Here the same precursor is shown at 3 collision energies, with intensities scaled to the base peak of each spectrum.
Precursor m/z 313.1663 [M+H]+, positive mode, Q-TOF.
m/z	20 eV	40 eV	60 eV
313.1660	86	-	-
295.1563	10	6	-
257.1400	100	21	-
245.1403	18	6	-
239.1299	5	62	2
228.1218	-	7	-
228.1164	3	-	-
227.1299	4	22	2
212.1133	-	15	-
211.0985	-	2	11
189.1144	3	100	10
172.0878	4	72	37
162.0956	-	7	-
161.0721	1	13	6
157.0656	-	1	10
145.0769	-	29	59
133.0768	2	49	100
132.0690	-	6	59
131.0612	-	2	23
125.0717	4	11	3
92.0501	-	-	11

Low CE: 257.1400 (C14H17N4O+) most intense. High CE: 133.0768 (C8H9N2+) most intense.
Note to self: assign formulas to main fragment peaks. 295.1563 C17H19N4O+, 257.1400 C14H17N4O+, 245.1403 C13H17N4O+, 239.1299 C14H15N4+, 227.1299 C13H15N4+, 211.0985 C12H11N4+, 189.1144 C10H13N4+, 172.0878 C10H10N3+. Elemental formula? C17H20N4O2. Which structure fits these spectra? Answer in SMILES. CC1CN(Cc2noc(C3CC3)n2)c2ccccc2N(C)C1=O.
